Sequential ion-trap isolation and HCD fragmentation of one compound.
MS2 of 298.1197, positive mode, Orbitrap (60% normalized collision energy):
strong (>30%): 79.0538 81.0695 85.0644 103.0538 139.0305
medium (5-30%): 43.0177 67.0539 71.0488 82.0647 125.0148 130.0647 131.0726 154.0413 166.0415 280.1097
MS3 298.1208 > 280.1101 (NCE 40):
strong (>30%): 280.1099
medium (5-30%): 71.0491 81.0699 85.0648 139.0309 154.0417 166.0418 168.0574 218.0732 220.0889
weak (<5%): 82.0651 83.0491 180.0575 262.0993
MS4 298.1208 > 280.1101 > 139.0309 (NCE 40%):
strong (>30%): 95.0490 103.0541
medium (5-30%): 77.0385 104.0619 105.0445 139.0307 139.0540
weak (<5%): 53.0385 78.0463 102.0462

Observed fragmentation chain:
C15H21ClNO3+ -(H2O)-> C15H19ClNO2+ -(C7H11NO2)-> C8H8Cl+
adduct: [M+H]+
formula: C15H20ClNO3
smiles: O=C(O)CC1CCN(CC(O)c2cccc(Cl)c2)CC1
